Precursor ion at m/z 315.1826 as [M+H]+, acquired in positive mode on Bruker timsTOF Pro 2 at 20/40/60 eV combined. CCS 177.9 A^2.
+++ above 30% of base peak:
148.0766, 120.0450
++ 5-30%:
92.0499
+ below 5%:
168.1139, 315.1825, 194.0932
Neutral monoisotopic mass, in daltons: 314.1743. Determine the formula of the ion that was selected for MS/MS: C17H23N4O2+. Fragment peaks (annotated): 148.0766 C9H10NO+, 120.0450 C7H6NO+, 92.0499 C6H6N+. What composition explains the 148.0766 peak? C9H10NO+. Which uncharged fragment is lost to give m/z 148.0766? C8H13N3O. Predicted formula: C17H22N4O2. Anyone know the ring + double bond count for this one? 9. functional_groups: amide; alcohol; pyrazole. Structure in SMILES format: Cc1cnn(C2C(O)CC2NC(=O)c2cc[nH]c2C2CCC2)c1.
